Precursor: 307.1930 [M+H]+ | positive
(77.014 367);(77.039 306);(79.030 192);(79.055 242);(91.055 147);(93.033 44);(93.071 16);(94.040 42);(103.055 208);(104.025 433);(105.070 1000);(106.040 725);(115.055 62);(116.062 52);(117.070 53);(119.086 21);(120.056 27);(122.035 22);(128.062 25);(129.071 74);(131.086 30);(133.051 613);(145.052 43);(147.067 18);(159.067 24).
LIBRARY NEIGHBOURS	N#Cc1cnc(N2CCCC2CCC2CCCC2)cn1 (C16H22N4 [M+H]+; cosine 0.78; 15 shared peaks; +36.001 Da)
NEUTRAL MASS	306.1844
FORMULA	C19H22N4
PRECURSOR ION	C19H23N4+
SMILES	Cc1ccc(CCC2CCN(c3cnc(C#N)cn3)CC2)cc1
INSTRUMENT	Bruker timsTOF Pro 2
COLLISION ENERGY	60 eV
CCS	183.4
